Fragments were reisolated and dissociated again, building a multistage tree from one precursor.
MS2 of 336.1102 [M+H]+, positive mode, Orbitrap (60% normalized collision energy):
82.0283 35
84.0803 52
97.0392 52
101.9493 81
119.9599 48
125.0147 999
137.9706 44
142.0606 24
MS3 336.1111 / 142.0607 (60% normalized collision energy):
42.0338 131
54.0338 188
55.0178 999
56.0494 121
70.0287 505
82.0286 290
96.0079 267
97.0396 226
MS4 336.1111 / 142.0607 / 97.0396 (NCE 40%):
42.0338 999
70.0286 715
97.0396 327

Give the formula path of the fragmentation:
C16H19ClN3O3+, minus C11H11ClO gives C5H8N3O2+, minus CH3NO gives C4H5N2O+
FORMULA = C16H18ClN3O3
SMILES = CCCC(C(=O)NCc1cc(=O)[nH]c(=O)[nH]1)c1ccc(Cl)cc1
